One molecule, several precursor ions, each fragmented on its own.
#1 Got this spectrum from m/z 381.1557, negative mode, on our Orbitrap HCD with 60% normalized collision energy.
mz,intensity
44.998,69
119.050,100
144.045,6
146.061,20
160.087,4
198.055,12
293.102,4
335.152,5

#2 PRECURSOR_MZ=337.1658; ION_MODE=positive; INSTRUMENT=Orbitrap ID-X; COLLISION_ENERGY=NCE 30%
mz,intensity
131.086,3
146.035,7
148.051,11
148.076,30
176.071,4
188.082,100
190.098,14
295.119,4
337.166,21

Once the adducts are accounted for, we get 336.1575 from 381.1557 as [M+HCOO]-, 336.1585 from 337.1658 as [M+H]+.
Question: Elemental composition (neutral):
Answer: C19H20N4O2
Question: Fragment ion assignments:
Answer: from the [M+HCOO]- precursor, 335.152 C19H19N4O2-; 160.087 C9H10N3-; 146.061 C9H8NO-; 144.045 C9H6NO-; 119.050 C8H7O-
Question: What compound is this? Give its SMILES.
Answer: CC(C)n1ncc2cc(C(=O)N3CCc4ccc(O)cc4C3)cnc21
